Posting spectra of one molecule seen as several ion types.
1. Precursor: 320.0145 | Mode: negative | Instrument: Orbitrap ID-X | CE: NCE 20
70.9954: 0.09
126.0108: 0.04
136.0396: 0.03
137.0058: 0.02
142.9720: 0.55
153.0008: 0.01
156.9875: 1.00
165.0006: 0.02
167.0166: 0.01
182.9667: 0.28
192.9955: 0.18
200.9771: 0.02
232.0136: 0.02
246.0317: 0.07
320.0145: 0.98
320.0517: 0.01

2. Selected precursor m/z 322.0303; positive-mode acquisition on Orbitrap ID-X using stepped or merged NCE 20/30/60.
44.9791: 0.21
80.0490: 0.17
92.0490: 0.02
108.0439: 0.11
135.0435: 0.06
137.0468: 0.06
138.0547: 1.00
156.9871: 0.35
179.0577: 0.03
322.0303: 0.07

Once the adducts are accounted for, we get 321.0218 from 320.0145 as [M-H]-, 321.0230 from 322.0303 as [M+H]+.
- Formula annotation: C15H12ClNO3S
- Top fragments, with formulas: from the [M+H]+ precursor, 156.9871 C7H6ClS+; 138.0547 C7H8NO2+; 108.0439 C6H6NO+; 80.0490 C5H6N+; 44.9791 CHS+
- Please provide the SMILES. O=C(CSc1ccc(Cl)cc1)Nc1ccc2c(c1)OCO2
- Compound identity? N-(1,3-benzodioxol-5-yl)-2-[(4-chlorophenyl)sulfanyl]acetamide
